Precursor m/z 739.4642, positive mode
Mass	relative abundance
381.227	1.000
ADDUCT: [2M+Na]+
NEUTRAL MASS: 358.2369
FORMULA: C20H30N4O2
FRAGMENTS: 381.227 C20H30N4NaO2+
INSTRUMENT: Bruker timsTOF Pro 2
COLLISION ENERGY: 40 eV
CCS: 264.7
